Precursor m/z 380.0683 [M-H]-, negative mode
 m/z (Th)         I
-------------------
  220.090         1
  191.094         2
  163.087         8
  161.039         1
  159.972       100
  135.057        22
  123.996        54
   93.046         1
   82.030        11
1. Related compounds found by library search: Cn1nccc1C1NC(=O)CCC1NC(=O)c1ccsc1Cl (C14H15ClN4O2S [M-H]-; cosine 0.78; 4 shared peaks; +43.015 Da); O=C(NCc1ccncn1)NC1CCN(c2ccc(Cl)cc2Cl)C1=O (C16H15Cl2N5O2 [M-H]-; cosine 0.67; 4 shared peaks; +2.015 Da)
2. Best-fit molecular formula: C16H17Cl2N5O2
3. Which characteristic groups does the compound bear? amide; benzene ring; piperidine; aryl chloride
4. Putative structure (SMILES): Cc1n[nH]nc1C(=O)N1CCCCC1C(=O)Nc1ccc(Cl)cc1Cl
5. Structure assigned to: N-(2,4-dichlorophenyl)-1-(5-methyl-2H-1,2,3-triazole-4-carbonyl)piperidine-2-carboxamide
6. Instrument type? Bruker timsTOF Pro 2
7. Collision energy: 60 eV
8. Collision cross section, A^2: 187.0
